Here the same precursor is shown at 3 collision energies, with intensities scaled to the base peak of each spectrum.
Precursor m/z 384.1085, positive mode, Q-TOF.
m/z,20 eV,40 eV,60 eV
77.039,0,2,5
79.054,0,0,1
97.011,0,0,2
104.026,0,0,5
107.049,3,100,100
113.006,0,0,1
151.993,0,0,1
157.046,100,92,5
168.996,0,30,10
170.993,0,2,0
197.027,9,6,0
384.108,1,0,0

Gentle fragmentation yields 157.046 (C8H7F2O+) as the main ion, while stronger fragmentation makes 107.049 (C7H7O+) the main ion.
Q: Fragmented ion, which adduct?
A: [M+H]+
Q: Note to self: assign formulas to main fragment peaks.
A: 168.996 C7H5O3S+, 157.046 C8H7F2O+, 107.049 C7H7O+
Q: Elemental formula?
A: C18H19F2NO4S
Q: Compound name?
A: N-{[4-(difluoromethoxy)phenyl]methyl}-2-(ethanesulfonyl)-N-methylbenzamide
Q: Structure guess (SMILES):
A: c1(OC(F)F)ccc(CN(C)C(=O)c2ccccc2S(=O)(=O)CC)cc1
